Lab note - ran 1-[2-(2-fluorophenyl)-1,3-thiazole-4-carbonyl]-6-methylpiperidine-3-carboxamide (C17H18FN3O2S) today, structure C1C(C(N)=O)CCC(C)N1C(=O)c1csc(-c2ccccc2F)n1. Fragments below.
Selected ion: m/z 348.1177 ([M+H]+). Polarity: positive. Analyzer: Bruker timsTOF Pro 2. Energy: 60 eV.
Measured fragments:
mass	RelativeIntensity	assignment
84.9754	59
107.0300	49
134.0411	571
146.0407	84
151.0020	121
158.0063	32	C9H4NS+
178.0131	999	C9H5FNS+
206.0079	755	C10H5FNOS+
